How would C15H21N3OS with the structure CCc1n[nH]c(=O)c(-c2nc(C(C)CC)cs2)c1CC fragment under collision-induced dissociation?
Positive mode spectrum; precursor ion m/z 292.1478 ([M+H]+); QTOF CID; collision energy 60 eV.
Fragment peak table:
strong (>30%): 262.102 178.098 162.038
medium (5-30%): 248.087 246.071 192.084 176.049 164.053 163.075 150.038 149.030 85.011
CCS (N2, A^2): 166.1
